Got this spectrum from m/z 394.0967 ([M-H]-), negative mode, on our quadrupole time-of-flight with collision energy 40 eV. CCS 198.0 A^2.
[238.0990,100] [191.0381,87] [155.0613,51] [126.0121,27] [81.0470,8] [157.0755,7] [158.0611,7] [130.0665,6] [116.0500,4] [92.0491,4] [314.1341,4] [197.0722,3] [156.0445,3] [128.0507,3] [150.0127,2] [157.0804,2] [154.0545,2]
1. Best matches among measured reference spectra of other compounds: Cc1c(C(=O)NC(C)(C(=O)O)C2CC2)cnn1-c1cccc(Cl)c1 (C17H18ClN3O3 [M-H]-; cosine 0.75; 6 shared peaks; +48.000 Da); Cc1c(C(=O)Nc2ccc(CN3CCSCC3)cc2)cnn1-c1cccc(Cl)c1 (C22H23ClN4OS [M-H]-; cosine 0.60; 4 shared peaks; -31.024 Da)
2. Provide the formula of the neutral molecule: C21H18ClN3O3
3. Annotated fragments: 238.0990 C14H12N3O-; 191.0381 C10H8ClN2-; 158.0611 C10H8NO-; 157.0755 C10H9N2-; 155.0613 C10H7N2-; 130.0665 C9H8N-; 116.0500 C8H6N-; 81.0470 C4H5N2-
4. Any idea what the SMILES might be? Cc1cc(C(=O)N2Cc3ccccc3CC2C(=O)O)nn1-c1ccccc1Cl
5. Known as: 2-[1-(2-chlorophenyl)-5-methyl-1H-pyrazole-3-carbonyl]-1,2,3,4-tetrahydroisoquinoline-3-carboxylic acid
